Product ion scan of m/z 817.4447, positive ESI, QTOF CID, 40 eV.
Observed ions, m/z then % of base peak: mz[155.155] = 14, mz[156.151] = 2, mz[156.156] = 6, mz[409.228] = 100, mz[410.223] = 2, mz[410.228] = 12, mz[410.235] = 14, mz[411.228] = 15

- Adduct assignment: [2M+H]+
- Mass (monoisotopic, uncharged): 408.2195
- What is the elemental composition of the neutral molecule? C20H32N4O3S
- Please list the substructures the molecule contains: tertiary amine, sulfonamide, urea, benzene ring, piperidine, pyrrolidine
- Resolved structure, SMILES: CC(NC(=O)N1CCCC12CCN(C)CC2)c1cccc(S(=O)(=O)N(C)C)c1
